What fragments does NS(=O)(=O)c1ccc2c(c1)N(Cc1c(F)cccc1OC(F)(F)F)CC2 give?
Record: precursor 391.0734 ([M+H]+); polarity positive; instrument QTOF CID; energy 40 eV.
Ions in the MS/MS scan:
101.0206(21); 116.0498(22) "C8H6N+"; 117.0582(222); 118.0658(163); 127.0363(985); 133.0770(65); 180.0125(36); 193.0279(964); 197.0391(121); 198.0464(1000); 226.1032(24) "C15H13FN+"; 310.0861(58); 311.0941(181) "C16H13F4NO+"
